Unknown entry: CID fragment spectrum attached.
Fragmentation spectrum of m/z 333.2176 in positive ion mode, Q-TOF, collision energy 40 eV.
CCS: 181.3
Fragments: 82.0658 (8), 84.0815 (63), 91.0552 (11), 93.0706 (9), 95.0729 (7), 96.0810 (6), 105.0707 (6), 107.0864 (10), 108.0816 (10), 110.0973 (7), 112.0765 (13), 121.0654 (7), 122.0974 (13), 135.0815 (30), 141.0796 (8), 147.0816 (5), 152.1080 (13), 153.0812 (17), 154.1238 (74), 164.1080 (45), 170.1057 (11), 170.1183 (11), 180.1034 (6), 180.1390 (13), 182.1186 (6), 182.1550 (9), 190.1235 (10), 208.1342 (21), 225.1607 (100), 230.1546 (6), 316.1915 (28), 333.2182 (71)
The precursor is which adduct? [M+H]+
Anyone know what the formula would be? C19H28N2O3
Translate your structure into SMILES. Cc1ccccc1OCCN1CCC(C2OCCC2C(N)=O)CC1
